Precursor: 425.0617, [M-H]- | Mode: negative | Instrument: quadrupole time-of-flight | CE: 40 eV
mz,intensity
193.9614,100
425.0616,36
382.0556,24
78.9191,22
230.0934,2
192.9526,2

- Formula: C20H19BrN4O2
- Best-matching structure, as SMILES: CC(NC(=O)c1cc2cc(Br)ccc2[nH]1)c1cccc(N2CCNC2=O)c1
